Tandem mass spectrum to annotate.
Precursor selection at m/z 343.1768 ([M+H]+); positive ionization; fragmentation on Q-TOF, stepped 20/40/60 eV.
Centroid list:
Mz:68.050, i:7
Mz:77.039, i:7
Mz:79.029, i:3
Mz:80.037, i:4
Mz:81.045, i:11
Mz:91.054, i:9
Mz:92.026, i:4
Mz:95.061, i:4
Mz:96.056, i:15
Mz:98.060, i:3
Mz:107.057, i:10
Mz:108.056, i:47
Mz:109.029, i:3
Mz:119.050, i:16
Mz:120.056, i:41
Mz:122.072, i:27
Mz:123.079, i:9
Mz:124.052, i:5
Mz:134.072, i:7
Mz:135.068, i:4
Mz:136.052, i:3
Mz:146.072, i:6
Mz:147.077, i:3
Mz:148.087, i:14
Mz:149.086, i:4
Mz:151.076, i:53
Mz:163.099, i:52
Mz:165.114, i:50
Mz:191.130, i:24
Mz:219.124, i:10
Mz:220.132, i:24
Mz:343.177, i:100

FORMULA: C18H22N4O3
SMILES: c1nccnc1N1CCN(C(=O)C(C)Oc2ccc(OC)cc2)CC1
